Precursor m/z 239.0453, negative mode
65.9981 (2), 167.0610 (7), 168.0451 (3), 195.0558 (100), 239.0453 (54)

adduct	[M-H]-
formula	C13H8N2O3
fragments	195.0558 C12H7N2O-, 167.0610 C11H7N2-
class	Organoheterocyclic compounds / Phenanthrolines
smiles	c1ccc2ccc3c(=O)c(C(=O)O)c[nH]c3c2n1
name	1,4-DPCA
instrument	Orbitrap ID-X
collision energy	merged NCE 20/30/60
